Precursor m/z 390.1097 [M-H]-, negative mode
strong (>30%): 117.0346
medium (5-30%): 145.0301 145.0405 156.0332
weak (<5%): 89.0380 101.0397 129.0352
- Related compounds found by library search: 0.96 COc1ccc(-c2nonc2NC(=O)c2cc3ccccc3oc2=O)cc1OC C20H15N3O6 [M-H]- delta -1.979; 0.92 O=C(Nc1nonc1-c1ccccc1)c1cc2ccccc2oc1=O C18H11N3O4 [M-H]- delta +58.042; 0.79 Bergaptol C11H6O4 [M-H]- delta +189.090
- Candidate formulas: C21H17N3O5 (+0.4 ppm), C11H15F6N7O2 (-5.5 ppm), C13H22ClN7O3S (-6.0 ppm), C19H16F3N3O3 (+6.6 ppm); 142 CHNOPSFCl formulas within 10 ppm
- Best-fit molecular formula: C21H17N3O5
- Assign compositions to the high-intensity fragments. 145.0405 C8H5N2O-; 145.0301 C9H5O2-; 117.0346 C8H5O-
- Proposed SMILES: CC(C)Oc1ccc(-c2nonc2NC(=O)c2cc3ccccc3oc2=O)cc1
- Which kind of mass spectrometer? Bruker timsTOF Pro 2
- Energy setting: 60 eV
- CCS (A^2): 199.6
